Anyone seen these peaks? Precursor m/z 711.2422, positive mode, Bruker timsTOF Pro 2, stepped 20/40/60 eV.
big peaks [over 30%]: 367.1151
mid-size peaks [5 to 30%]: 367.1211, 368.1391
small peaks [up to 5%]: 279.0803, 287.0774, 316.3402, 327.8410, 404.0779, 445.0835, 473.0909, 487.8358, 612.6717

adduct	[2M+Na]+
neutral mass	344.1260
formula	C15H16F4N4O
fragments	367.1151 C15H16F4N4NaO+
